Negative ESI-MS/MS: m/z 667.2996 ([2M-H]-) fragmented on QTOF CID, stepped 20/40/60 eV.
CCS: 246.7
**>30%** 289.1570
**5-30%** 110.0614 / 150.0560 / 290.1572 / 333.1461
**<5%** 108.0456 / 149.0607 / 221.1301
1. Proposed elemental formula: C17H22N2O5
2. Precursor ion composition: C34H43N4O10-
3. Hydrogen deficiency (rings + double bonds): 8
4. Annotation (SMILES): CC1(C)CN(C(=O)C2CC2)CCN1C(=O)c1ccoc1CC(=O)O
